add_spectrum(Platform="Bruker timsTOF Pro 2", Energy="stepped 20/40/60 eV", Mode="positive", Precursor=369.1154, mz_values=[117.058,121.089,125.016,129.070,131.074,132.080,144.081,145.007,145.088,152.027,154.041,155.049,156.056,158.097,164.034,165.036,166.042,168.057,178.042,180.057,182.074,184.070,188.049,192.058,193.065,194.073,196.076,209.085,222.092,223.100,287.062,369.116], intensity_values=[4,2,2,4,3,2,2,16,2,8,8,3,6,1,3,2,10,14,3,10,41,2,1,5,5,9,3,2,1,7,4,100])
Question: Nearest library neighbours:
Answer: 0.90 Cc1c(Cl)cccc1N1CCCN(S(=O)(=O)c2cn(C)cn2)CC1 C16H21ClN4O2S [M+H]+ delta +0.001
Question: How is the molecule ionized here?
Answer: [M+H]+
Question: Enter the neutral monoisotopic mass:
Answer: 368.1074
Question: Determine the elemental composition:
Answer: C16H21ClN4O2S
Question: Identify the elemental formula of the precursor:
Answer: C16H22ClN4O2S+
Question: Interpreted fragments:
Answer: 182.074 C10H13ClN+; 180.057 C10H11ClN+; 168.057 C9H11ClN+; 166.042 C9H9ClN+; 145.007 C4H5N2O2S+
Question: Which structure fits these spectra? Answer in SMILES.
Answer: Cc1c(Cl)cccc1N1CCCN(S(=O)(=O)c2cnn(C)c2)CC1
